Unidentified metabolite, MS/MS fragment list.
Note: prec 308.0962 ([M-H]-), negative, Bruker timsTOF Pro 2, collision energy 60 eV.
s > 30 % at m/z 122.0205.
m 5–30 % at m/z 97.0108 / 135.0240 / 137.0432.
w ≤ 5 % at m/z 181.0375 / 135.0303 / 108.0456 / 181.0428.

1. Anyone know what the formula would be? C15H19NO4S
2. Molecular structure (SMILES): Cc1ccsc1C1CC1C(=O)N1CCOC(CC(=O)O)C1
